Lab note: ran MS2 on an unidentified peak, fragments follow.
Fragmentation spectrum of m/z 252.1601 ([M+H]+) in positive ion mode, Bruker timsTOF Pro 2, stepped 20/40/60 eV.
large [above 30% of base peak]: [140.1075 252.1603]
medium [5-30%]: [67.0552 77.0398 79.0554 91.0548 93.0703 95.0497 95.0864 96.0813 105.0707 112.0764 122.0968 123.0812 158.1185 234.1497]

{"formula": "C14H21NO3", "smiles": "O1CCC2(CC1)C(O)CC2NC(=O)C1CC=CC1"}
